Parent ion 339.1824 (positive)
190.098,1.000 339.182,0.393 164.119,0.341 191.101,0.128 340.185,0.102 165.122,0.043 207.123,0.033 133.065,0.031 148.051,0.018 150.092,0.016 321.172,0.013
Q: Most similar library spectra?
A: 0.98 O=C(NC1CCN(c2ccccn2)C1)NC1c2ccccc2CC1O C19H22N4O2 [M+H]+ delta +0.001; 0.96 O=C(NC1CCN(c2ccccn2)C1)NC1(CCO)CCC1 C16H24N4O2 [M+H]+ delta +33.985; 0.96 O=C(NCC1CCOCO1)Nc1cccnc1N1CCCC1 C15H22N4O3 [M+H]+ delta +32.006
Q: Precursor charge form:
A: [M+H]+
Q: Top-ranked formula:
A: C19H22N4O2
Q: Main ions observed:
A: 207.123 C10H15N4O+, 190.098 C10H12N3O+, 164.119 C9H14N3+, 133.065 C9H9O+
Q: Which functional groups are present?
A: alcohol; urea; benzene ring; pyridine; pyrrolidine
Q: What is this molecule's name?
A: 3-[(1R,2S)-2-hydroxy-2,3-dihydro-1H-inden-1-yl]-1-[2-(pyrrolidin-1-yl)pyridin-3-yl]urea
Q: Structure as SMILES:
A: O=C(Nc1cccnc1N1CCCC1)NC1c2ccccc2CC1O
Q: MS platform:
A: Bruker timsTOF Pro 2
Q: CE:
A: 20 eV
Q: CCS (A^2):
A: 183.0
